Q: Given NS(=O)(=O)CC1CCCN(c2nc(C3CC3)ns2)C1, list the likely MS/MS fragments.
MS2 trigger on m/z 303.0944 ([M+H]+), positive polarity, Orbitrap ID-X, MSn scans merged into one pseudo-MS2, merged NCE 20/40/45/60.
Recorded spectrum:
303.095:100[C11H19N4O2S2+] 128.053:29 168.059:25[C7H10N3S+] 222.106:15[C11H16N3S+] 69.045:12 68.049:9[C4H6N+] 100.021:8[C4H6NS+] 94.065:7[C6H8N+] 98.096:7[C6H12N+] 95.073:6[C6H9N+] 127.032:6[C5H7N2S+] 123.092:6 96.081:5[C6H10N+] 81.070:5[C6H9+] 155.064:4 162.059:4[C6H12NO2S+]
